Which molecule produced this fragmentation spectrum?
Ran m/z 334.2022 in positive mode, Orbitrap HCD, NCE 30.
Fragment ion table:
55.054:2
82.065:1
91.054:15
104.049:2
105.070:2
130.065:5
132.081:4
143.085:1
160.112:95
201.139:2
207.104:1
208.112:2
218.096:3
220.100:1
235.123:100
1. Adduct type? [M+H]+
2. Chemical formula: C20H23N5
3. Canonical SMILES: CCC(C)(N=Cc1ccccc1)c1nnnn1-c1c(C)cccc1C
